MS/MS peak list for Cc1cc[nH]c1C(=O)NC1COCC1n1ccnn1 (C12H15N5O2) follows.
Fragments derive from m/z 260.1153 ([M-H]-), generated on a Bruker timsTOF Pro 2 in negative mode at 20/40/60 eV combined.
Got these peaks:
peak_mz: 68.0261; 80.0510; 95.0617; 105.0460; 107.0616; 125.0715; 161.0717; 162.0429; 163.0874; 191.0825; 260.1156
relative abundance: 0.57; 0.14; 0.14; 0.05; 0.07; 0.51; 0.25; 0.09; 0.06; 1.00; 0.28
CCS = 158.5
